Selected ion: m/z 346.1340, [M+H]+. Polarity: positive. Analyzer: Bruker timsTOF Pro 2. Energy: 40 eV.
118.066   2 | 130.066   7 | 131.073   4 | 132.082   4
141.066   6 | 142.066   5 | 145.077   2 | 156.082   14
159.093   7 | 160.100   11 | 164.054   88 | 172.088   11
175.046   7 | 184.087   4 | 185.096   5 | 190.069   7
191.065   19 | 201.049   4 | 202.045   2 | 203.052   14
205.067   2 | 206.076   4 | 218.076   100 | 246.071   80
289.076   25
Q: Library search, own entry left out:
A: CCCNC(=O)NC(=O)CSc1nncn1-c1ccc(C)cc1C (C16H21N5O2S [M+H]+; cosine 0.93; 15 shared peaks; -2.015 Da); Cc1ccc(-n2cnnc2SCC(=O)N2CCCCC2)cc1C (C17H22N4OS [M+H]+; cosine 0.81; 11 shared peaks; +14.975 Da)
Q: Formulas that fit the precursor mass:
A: C16H25ClNO3P (+1.9 ppm), C16H19N5O2S (+2.3 ppm), C8H15F4N9O2 (-5.1 ppm), C18H20ClN3O2 (+6.7 ppm), C13H29ClNO3PS (-7.8 ppm); 67 CHNOPSFCl formulas within 10 ppm
Q: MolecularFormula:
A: C16H19N5O2S
Q: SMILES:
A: Cc1ccc(-n2cnnc2SCC(=O)NC(=O)NC2CC2)c(C)c1
